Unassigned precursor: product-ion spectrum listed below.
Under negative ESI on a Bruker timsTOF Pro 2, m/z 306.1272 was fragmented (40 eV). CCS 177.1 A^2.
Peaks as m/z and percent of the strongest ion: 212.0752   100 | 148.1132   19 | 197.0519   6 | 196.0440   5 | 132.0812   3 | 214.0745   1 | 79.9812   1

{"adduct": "[M-H]-", "formula": "C15H21N3O2S", "smiles": "CC(NS(=O)(=O)c1ccc(C(C)(C)C)cc1)c1ncc[nH]1", "name": "4-tert-butyl-N-[(1R)-1-(1H-imidazol-2-yl)ethyl]benzene-1-sulfonamide"}
